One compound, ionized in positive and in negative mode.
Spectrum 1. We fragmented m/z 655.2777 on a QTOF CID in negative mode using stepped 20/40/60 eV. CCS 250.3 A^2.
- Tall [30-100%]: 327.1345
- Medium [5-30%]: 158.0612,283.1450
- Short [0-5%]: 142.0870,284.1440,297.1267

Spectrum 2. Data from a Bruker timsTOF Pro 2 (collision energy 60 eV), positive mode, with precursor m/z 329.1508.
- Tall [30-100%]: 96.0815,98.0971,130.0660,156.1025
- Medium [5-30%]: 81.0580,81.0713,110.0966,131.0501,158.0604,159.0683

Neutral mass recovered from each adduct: 328.1425 from 655.2777 as [2M-H]-, 328.1435 from 329.1508 as [M+H]+.
{"formula": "C18H20N2O4", "fragments": "from the [2M-H]- precursor, 327.1345 C18H19N2O4-, 283.1450 C17H19N2O2-, 158.0612 C10H8NO-, 142.0870 C7H12NO2-", "smiles": "CC1CN(C(=O)Cn2ccc(=O)c3ccccc32)CC1(C)C(=O)O"}
